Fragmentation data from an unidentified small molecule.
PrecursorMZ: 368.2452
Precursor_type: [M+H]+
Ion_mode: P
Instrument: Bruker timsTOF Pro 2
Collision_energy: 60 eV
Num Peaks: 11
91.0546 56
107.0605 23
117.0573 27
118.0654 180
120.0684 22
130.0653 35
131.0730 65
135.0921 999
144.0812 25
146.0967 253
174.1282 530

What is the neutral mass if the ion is [M+H]+? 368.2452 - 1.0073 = 367.2379 Da.
Accurate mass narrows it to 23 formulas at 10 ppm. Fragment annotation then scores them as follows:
C18H30FN5O2 -1.2 ppm, 100%
C21H29N5O +1.9 ppm, 100%
C19H34N3O2P -2.6 ppm, 100%
Parsimony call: C21H29N5O (+1.9 ppm, RDBE 10) beats C18H30FN5O2, which covers the fragments equally but needs more heteroatom kinds.
The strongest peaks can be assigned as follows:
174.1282 C12H16N+, loss of C9H14N4O
146.0967 C10H12N+, loss of C11H18N4O
135.0921 C8H11N2+, loss of C13H19N3O
131.0730 C9H9N+, loss of C12H21N4O
118.0654 C8H8N+, loss of C13H22N4O
Conclusion: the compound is O=C(NCc1cn2c(n1)CCCC2)NCc1ccccc1N1CCCCC1, formula C21H29N5O.
